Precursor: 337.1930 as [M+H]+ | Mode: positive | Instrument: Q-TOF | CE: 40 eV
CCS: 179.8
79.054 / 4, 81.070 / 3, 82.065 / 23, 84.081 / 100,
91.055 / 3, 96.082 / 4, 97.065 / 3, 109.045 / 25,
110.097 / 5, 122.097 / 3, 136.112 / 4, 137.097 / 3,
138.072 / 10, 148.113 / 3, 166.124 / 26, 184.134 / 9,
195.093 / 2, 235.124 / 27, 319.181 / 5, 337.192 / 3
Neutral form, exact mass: 336.1849
Possible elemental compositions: C18H25FN2O3 (+2.4 ppm), C17H30ClFO3 (-3.1 ppm), C13H26ClFN6O (+4.9 ppm), C18H25F5 (-5.7 ppm), C13H23F3N6O (-8.4 ppm); 33 CHNOPSFCl formulas within 10 ppm
Which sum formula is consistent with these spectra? C18H25FN2O3
Characteristic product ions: 109.045 = fluorobenzyl
What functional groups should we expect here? amide, alcohol, tertiary amine, benzene ring, pyrrolidine, aryl fluoride
Structure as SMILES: O1CCC(O)C(C2CCCN2CC(=O)NCc2ccccc2F)C1
